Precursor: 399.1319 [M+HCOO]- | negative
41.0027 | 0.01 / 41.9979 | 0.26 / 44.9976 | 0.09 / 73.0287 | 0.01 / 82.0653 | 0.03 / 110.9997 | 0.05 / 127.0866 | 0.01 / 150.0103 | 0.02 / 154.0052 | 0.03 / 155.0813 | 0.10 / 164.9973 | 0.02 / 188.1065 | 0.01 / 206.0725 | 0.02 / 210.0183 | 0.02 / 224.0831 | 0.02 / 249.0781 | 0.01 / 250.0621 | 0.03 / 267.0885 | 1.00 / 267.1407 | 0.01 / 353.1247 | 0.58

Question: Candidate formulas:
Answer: C14H25F2N2O2PS (-1.5 ppm), C17H23ClN2O4 (-2.6 ppm), C10H19F5N4O4 (+3.0 ppm), C14H22F3N2O3P (+4.8 ppm); 36 CHNOPSFCl formulas within 5 ppm
Question: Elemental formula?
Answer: C17H23ClN2O4
Question: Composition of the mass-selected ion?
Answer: C18H24ClN2O6-
Question: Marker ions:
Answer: 41.9979 = cyanate
Question: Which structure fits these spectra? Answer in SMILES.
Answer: COC(=O)CCNC(=O)C(CC(C)C)NC(=O)c1ccc(Cl)cc1
Question: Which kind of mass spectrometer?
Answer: Orbitrap ID-X
Question: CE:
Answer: NCE 15/20/60 merged
